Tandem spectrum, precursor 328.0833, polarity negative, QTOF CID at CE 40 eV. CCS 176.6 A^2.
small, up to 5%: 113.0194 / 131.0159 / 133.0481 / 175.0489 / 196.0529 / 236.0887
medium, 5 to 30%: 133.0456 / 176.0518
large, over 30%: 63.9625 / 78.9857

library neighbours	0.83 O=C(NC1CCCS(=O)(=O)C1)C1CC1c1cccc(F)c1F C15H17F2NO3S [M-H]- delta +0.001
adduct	[M-H]-
neutral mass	329.0897
formula	C15H17F2NO3S
smiles	O=C(NC1(C)CCS(=O)(=O)C1)C1CC1c1cccc(F)c1F
